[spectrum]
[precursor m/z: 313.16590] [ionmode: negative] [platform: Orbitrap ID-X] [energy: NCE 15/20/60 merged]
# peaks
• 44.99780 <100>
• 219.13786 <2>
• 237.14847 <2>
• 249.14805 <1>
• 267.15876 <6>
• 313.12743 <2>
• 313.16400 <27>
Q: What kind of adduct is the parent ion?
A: [M+HCOO]-
Q: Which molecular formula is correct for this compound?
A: C15H24O4
Q: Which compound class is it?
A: Lipids and lipid-like molecules / Prenol lipids
Q: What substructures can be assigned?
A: alcohol
Q: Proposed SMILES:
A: CC1(C)CC2C(C1)C1(C)CC13C(O)OCC3(O)C2O
